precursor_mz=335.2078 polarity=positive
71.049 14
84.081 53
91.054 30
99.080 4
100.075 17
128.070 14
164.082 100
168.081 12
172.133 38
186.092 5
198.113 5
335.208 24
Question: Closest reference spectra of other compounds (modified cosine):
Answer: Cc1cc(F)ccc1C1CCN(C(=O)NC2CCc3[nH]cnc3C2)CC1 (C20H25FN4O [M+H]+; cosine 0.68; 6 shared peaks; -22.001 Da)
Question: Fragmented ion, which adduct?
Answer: [M+H]+
Question: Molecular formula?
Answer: C17H26N4O3
Question: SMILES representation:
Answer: O=C(Nc1cc2n(n1)CCCC2)N1CCC(OC2CCOC2)CC1
Question: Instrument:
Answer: Orbitrap ID-X
Question: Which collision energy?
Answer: NCE 30
